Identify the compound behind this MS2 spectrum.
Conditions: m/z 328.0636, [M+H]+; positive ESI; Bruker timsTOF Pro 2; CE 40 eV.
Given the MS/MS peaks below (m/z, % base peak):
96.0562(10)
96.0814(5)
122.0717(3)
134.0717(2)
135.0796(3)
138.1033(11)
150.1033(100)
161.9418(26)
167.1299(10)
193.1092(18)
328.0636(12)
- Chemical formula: C12H14ClN5O2S
- Key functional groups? amide; phenol; aryl chloride
- What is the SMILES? O=C(NCc1nnc2n1CCCCC2)c1snc(O)c1Cl
